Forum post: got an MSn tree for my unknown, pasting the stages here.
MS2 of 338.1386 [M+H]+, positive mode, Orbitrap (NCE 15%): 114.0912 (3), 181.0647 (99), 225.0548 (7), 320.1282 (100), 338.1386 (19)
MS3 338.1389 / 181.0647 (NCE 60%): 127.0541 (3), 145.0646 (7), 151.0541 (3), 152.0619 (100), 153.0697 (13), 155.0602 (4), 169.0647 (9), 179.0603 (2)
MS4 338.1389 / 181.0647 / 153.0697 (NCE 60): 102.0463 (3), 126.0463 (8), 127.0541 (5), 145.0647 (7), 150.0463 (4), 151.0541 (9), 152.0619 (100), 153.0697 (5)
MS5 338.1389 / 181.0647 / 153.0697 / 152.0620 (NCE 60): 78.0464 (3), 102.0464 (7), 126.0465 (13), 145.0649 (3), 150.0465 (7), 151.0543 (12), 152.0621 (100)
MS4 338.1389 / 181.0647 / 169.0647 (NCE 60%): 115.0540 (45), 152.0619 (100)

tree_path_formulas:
C20H20NO4+, minus C7H11NO3 gives C13H9O+, minus CO gives C12H9+, minus H gives C12H8+
C20H20NO4+, minus C7H11NO3 gives C13H9O+, minus C gives C12H9O+
1. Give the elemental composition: C20H19NO4
2. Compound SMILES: O=C(O)c1ccccc1-c1ccccc1C(=O)NC1CC2CCC1O2
